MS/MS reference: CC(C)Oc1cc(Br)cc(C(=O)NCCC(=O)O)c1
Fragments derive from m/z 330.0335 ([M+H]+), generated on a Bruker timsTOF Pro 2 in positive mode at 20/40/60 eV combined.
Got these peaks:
strong [30-100%]: 142.9502 [C5H4Br+],170.9450 [C6H4BrO+],198.9403 [C7H4BrO2+],240.9864 [C10H10BrO2+]
medium [5-30%]: 116.9340,312.0242 [C13H15BrNO3+],330.0351 [C13H17BrNO4+]
weak [0-5%]: 184.9602 [C7H6BrO+],227.0072,270.0131 [C11H13BrNO2+]
CCS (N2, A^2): 173.9
